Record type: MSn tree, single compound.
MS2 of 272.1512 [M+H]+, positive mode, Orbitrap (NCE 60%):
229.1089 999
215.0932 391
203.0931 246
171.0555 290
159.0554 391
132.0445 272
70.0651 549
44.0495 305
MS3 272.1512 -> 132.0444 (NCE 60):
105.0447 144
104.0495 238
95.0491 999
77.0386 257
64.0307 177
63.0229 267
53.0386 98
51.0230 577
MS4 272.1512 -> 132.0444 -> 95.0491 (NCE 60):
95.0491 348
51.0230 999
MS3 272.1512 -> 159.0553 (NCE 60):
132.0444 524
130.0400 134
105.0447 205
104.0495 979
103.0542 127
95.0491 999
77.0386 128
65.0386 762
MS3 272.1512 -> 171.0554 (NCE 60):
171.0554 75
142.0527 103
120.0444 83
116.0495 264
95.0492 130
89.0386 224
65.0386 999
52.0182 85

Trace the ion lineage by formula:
C14H18N5O+ -(C4H11N3)-> C10H7N2O+
{"formula": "C14H17N5O", "smiles": "c1(-c2ccccc2O)cc(N2CCNCC2)c(N)nn1", "name": "SMARCA-BD ligand 1 for Protac"}
